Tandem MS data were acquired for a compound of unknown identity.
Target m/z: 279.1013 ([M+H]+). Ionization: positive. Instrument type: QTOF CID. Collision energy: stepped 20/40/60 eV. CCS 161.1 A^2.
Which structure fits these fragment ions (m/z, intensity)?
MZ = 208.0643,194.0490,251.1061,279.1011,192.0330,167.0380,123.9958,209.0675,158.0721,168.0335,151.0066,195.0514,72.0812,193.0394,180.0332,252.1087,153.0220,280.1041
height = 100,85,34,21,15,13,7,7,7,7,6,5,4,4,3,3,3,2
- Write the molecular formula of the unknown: C13H15ClN4O
- Groups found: lactam; aniline nitrogen; nitrile; pyridine; piperazine; aryl chloride
- Propose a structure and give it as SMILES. CCN1CCN(c2nc(C)c(C#N)cc2Cl)CC1=O
- Known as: 5-chloro-6-(4-ethyl-3-oxopiperazin-1-yl)-2-methylpyridine-3-carbonitrile
